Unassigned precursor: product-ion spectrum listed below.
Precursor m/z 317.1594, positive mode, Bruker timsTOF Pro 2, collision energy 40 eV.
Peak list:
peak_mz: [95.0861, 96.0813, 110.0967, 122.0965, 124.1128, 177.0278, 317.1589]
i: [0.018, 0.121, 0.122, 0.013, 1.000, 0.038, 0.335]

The [M+H]+ assignment implies a neutral mass of 317.1594 - 1.0073 = 316.1521 Da.
Accurate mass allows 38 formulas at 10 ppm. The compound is C14H19F3N4O (+3.3 ppm, 6 rings plus double bonds).
Given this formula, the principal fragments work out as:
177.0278 C6H4F3N2O+, loss of C8H16N2
124.1128 C8H14N+, loss of C6H6F3N3O
110.0967 C7H12N+, loss of C7H8F3N3O
96.0813 C6H10N+, loss of C8H10F3N3O
Our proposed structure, C(F)(F)(F)c1cc(C(=O)NCC23CCCN2CCC3)n(C)n1, matches the formula C14H19F3N4O.
